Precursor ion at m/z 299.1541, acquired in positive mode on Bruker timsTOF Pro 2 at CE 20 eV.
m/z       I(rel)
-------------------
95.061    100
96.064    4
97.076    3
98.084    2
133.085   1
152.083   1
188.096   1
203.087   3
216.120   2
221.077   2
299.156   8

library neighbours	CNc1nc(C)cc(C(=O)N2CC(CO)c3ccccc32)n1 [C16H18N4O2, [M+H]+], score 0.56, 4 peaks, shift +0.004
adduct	[M+H-CH3OH]+
candidate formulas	C12H20F2N8O (+0.7 ppm), C14H26N4O3S (+1.4 ppm), C11H27FN4O4S (-2.0 ppm), C13H28ClFN2O4 (+2.7 ppm), C14H29ClF2N2S (+6.8 ppm); 36 CHNOPSFCl formulas within 10 ppm
formula	C14H26N4O3S
smiles	COC(C)CS(=O)(=O)N1CCCN(Cc2cnn(C)c2)CC1
